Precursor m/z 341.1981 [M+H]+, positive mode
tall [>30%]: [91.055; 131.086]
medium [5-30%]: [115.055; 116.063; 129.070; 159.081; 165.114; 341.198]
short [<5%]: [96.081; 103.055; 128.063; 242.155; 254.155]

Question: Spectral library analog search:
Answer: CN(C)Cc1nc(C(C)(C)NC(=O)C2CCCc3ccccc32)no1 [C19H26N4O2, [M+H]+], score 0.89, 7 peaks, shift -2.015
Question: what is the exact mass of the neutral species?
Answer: 340.1899
Question: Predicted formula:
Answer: C19H24N4O2
Question: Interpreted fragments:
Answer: 159.081 C11H11O+, 131.086 C10H11+, 91.055 C7H7+
Question: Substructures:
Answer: amide, alcohol, benzene ring, piperidine
Question: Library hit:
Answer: 1-[1-(2-methylphenyl)cyclopropanecarbonyl]-3-[(1H-1,2,3-triazol-1-yl)methyl]piperidin-3-ol
Question: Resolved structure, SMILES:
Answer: Cc1ccccc1C1(C(=O)N2CCCC(O)(Cn3ccnn3)C2)CC1
Question: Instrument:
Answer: Bruker timsTOF Pro 2
Question: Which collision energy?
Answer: stepped 20/40/60 eV
Question: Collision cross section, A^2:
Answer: 177.8
